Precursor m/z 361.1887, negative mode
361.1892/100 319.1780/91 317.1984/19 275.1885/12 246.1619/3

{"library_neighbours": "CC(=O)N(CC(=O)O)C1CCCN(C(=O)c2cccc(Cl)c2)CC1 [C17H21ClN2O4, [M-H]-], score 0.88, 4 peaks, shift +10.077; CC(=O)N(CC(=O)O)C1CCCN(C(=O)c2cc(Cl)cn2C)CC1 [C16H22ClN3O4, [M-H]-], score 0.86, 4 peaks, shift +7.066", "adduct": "[M-H]-", "formula": "C18H26N4O4", "neutral_losses": "C2H2O (ketene) to 319.1780; CO2 (carbon dioxide) to 317.1984", "smiles": "CC(=O)N(CC(=O)O)C1CCCN(C(=O)c2ccc(N(C)C)nc2)CC1", "instrument": "Bruker timsTOF Pro 2", "collision_energy": "20 eV", "ccs": "190.0"}
